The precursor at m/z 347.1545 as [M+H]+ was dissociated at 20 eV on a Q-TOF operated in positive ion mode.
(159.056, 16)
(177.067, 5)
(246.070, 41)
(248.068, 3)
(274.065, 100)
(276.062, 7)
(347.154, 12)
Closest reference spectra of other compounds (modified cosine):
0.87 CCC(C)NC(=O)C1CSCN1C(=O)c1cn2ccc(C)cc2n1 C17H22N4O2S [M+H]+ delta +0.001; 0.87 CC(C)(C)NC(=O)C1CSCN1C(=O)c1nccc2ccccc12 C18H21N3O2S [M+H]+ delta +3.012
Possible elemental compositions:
C17H22N4O2S (+2.5 ppm), C14H23F5N2S (-8.6 ppm), C16H21F3N2O3 (-9.3 ppm); 69 CHNOPSFCl formulas within 10 ppm
What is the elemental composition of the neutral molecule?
C17H22N4O2S
Formula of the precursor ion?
C17H23N4O2S+
Peak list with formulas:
274.065 C13H12N3O2S+; 246.070 C12H12N3OS+; 159.056 C9H7N2O+
Which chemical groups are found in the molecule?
amide; thioether; pyridine; imidazole
SMILES:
CCC(C)NC(=O)C1CSCN1C(=O)c1cn2c(C)cccc2n1
